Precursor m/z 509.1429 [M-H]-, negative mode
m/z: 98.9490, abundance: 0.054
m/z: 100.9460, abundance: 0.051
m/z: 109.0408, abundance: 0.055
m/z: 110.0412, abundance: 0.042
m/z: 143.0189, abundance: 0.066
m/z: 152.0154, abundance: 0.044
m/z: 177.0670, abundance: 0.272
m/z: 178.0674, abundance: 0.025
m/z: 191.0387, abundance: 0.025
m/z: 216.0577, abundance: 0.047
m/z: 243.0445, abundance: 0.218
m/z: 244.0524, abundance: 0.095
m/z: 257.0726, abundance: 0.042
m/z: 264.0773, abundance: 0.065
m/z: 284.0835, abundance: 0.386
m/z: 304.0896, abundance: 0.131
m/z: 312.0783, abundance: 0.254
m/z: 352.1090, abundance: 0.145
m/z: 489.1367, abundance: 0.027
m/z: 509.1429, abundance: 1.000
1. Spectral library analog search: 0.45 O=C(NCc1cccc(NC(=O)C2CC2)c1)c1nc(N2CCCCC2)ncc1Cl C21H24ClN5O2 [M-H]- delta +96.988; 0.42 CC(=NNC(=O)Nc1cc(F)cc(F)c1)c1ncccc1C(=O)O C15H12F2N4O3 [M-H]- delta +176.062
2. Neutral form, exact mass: 510.1515
3. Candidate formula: C26H21F3N4O4
4. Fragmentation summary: 304.0896 C18H11FN3O-, 284.0835 C15H11FN3O2-, 264.0773 C15H10N3O2-, 244.0524 C12H7FN3O2-, 177.0670 C9H9N2O2-
5. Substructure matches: amide, benzene ring, pyridine, aryl fluoride
6. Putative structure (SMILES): O=C(Nc1cc(Oc2cc(F)c(NC(=O)C3(C(=O)Nc4ccc(F)cc4)CC3)cc2F)ccn1)C1CC1
7. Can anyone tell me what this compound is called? Altiratinib
8. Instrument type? Orbitrap ID-X
9. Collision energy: NCE 20/45/60 merged
